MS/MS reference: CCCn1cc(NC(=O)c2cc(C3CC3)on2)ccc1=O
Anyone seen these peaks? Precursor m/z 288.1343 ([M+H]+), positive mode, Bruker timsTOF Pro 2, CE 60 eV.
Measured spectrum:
{"mz": [137.035, 119.024, 110.048, 109.039, 91.029, 83.037, 76.019],
 "intensity": [49, 100, 4, 2, 21, 4, 7],
 "ann": ["C6H5N2O2+", "C6H3N2O+", "C5H6N2O+", "C5H5N2O+", "C5H3N2+", "C4H5NO+", "C5H2N+"]}
CCS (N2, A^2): 173.7
